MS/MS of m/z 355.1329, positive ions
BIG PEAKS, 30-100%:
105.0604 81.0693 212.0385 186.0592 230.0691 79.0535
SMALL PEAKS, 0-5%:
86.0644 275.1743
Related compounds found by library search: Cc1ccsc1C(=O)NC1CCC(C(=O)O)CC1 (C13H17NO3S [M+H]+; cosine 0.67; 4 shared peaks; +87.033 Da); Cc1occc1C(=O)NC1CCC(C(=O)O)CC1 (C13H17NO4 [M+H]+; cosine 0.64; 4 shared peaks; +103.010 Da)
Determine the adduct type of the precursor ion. [M+H]+
Determine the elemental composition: C16H22N2O5S
Translate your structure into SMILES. Cc1ccc(C(=O)NC2CCC(C(=O)O)CC2)cc1NS(C)(=O)=O
Instrument: Bruker timsTOF Pro 2
Which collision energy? 40 eV
CCS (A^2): 198.8
